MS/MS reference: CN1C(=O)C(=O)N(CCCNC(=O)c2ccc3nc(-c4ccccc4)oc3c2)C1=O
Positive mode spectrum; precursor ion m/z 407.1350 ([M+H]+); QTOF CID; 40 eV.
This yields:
222.056 999
166.066 110
322.120 60
196.076 20
